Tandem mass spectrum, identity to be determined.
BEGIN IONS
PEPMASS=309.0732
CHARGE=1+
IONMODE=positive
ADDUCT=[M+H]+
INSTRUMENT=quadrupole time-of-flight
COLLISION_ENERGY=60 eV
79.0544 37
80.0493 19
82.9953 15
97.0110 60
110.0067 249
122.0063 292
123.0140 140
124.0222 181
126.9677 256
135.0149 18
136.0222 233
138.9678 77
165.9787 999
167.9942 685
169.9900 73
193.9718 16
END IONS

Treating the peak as [M+H]+ leaves a neutral of 309.0732 - 1.0073 = 308.0659 Da.
Note: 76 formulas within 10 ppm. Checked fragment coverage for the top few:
C10H13FN2O8 +1.1 ppm, 62%
C11H17FN2O3S2 -1.7 ppm, 68%
C14H16N2O2S2 +2.0 ppm, 97%
C9H17ClN6S2 +4.7 ppm, 67%
With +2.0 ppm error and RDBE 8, C14H16N2O2S2 fits the fragments better than the alternatives.
Product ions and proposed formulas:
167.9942 C7H6NS2+, loss of C7H11NO2
165.9787 C7H4NS2+, loss of C7H13NO2
79.0544 C6H7+, loss of C8H10N2O2S2
Parts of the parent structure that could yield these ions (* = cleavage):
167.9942 *c1cnc(-c2ccsc2)s1
165.9787 *c1cnc(-c2ccsc2)s1
The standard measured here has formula C14H16N2O2S2 and structure O=C(NCCC1CCCO1)c1cnc(-c2ccsc2)s1.
